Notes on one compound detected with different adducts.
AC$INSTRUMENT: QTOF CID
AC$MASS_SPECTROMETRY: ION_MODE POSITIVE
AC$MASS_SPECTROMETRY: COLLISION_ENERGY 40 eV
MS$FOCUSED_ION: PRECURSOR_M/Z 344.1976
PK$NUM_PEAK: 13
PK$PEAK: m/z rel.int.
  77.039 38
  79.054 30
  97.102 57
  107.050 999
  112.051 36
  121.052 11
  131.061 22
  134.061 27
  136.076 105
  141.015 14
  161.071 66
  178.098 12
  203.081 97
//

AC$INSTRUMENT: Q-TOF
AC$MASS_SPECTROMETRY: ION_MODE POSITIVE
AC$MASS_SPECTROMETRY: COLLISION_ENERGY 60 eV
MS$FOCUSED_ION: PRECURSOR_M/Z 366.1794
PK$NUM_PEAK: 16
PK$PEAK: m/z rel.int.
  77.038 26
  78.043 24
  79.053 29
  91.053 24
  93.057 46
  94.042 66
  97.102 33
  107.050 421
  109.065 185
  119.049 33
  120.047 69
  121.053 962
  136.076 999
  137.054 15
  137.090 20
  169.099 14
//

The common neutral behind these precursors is 343.1903 from 344.1976 as [M+H]+, 343.1902 from 366.1794 as [M+Na]+.
FORMULA: C19H25N3O3
FRAGMENTS: from the [M+H]+ precursor, 203.081 C11H11N2O2+; 161.071 C9H9N2O+; 136.076 C8H10NO+; 107.050 C7H7O+; 97.102 C7H13+
SMILES: COc1ccccc1C(NC(=O)CC1CCCCC1)c1noc(C)n1
